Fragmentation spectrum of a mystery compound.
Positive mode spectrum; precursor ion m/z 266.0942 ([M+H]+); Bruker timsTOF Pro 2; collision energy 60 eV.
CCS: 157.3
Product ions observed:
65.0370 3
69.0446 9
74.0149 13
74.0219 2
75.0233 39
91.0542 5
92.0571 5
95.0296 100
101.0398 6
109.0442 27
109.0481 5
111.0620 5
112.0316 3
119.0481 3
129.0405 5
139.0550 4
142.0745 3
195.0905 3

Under [M+H]+, neutral M equals 266.0942 - 1.0073 = 265.0869 Da.
Note: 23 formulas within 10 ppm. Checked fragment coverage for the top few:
C9H13F2N3O4 -1.8 ppm, 81%
C12H12FN3O3 +2.5 ppm, 97%
C10H14F3N3S +3.3 ppm, 91%
C7H13ClFN7O +5.7 ppm, 78%
C10H9F2N7 -6.9 ppm, 90%
C12H12FN3O3 accounts for the largest share of fragment intensity and is selected (+2.5 ppm, RDBE 8).
Product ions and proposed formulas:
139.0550 C8H8FO+, loss of C4H5N3O2
111.0620 C7H8F+, loss of C5H5N3O3
109.0442 C7H6F+, loss of C5H7N3O3; fluorobenzyl
95.0296 C6H4F+, loss of C6H9N3O3
91.0542 C7H7+, loss of C5H6FN3O3
75.0233 C6H3+, loss of C6H10FN3O3
Substructures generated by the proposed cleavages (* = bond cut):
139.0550 *C(C)Oc1ccc(F)cc1
95.0296 *c1ccc(F)cc1
75.0233 *c1ccc(*)cc1
In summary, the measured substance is Cc1nonc1NC(=O)C(C)Oc1ccc(F)cc1, of composition C12H12FN3O3.
